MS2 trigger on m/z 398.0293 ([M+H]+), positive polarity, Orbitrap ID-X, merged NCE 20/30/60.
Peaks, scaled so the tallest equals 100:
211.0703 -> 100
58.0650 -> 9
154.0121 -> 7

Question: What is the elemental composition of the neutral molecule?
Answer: C17H14Cl2FN3OS
Question: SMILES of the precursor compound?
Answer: CC1CN(C(=O)Nc2ccc(Cl)c(Cl)c2)C(=Nc2ccc(F)cc2)S1
Question: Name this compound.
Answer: JR-AB2-011
